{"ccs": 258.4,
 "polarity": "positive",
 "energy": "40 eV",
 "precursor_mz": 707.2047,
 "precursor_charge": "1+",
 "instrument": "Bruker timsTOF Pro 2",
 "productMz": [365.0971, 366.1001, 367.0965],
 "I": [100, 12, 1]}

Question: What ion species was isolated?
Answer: [2M+Na]+
Question: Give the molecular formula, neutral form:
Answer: C15H22N2O3S2
